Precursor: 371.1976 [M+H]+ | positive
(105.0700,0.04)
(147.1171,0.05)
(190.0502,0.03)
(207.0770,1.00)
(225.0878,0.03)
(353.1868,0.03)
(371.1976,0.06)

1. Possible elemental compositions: C11H27FN8O3S (-2.1 ppm), C21H26N2O4 (+2.9 ppm), C19H28F2N2OS (+3.5 ppm), C21H26F4O (-4.5 ppm); 30 CHNOPSFCl formulas within 5 ppm
2. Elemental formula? C21H26N2O4
3. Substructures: lactam; phenol; alcohol; secondary amine; benzene ring
4. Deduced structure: Cc1ccccc1CC(C)(C)NCC(O)c1ccc(O)c2c1OCC(=O)N2
5. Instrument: Orbitrap ID-X
6. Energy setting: NCE 20
